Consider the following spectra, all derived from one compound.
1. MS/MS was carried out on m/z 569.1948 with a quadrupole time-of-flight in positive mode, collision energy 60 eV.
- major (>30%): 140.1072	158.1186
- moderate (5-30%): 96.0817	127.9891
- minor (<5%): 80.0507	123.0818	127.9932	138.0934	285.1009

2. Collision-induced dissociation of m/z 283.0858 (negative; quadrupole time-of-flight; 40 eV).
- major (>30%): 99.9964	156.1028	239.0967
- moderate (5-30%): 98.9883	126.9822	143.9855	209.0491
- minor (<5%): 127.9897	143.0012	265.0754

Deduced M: 284.0938 from 569.1948 as [2M+H]+, 284.0931 from 283.0858 as [M-H]-.
1. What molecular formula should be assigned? C13H17ClN2O3
2. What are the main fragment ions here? from the [2M+H]+ precursor, 158.1186 C8H16NO2+; 140.1072 C8H14NO+; 127.9891 C5H3ClNO+; 96.0817 C6H10N+
3. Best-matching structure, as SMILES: O=C(O)CCC1CCCN(C(=O)c2cc(Cl)c[nH]2)C1
